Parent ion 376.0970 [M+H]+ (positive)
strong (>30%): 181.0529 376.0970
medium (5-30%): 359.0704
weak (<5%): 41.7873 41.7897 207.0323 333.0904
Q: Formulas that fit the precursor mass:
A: C17H15ClFN5O2 (-0.3 ppm), C14H18FN3O6S (-0.8 ppm), C11H19F2N3O7S (-3.9 ppm), C11H18N7O4PS (+5.0 ppm); 61 CHNOPSFCl formulas within 5 ppm
Q: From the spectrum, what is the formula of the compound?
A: C17H15ClFN5O2
Q: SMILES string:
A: c1c(NC(=O)c2c(CC)nc3ccc(Cl)cn23)ccc(F)c1NC(N)=O
Q: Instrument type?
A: Orbitrap ID-X
Q: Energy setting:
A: NCE 20%
